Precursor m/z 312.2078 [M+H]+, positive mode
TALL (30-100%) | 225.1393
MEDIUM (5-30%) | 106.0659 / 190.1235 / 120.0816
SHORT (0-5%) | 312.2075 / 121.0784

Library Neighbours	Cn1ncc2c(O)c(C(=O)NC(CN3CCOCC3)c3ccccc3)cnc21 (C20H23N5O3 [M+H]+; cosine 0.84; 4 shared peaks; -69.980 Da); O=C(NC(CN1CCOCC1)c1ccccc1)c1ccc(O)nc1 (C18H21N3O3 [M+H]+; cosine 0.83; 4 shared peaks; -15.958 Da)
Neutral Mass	311.1998
Candidate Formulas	C19H25N3O (+2.4 ppm), C14H31FNO3P (-6.5 ppm), C14H25F4N3 (+6.6 ppm), C12H22FN9 (+7.4 ppm); 15 CHNOPSFCl formulas within 10 ppm
Formula	C19H25N3O
Fragments	225.1393 C15H17N2+, 190.1235 C12H16NO+, 106.0659 C7H8N+
Smiles	CC(NCC(c1ccccc1)N1CCOCC1)c1ccncc1
Instrument	Bruker timsTOF Pro 2
Collision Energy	20 eV
Ccs	173.2
